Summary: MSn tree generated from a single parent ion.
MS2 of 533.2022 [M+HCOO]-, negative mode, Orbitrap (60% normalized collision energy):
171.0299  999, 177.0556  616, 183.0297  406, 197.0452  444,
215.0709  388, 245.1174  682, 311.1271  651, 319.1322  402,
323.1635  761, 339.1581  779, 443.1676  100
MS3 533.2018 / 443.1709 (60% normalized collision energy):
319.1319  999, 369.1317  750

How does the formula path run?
C27H33O11-, minus C3H6O3 gives C24H27O8-
{"formula": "C26H32O9", "smiles": "C=C1CC2C3(C)C(=C(O)C(=O)C2(C)C2(C(=O)OC)C(=O)C(C)OC(=O)C12C)C(C)(C)C(=O)CC3O"}
